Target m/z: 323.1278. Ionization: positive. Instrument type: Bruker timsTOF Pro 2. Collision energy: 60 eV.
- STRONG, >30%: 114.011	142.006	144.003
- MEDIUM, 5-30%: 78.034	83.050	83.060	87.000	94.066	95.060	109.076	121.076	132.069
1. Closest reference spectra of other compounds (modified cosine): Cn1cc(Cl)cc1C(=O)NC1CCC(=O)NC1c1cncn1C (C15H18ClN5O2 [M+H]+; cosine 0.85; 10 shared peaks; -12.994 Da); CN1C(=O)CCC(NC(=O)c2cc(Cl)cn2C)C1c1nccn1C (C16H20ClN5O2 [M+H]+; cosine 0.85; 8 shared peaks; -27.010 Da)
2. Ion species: [M+H]+
3. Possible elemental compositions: C12H19F5O4 (+0.5 ppm), C13H24ClN2O3P (-2.4 ppm), C15H19ClN4O2 (+2.7 ppm); 59 CHNOPSFCl formulas within 10 ppm
4. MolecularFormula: C15H19ClN4O2
5. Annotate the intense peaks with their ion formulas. 142.006 C6H5ClNO+, 114.011 C5H5ClN+, 78.034 C5H4N+
6. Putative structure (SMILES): Cn1cc(C2CC(NC(=O)c3cc(Cl)cn3C)CCO2)cn1
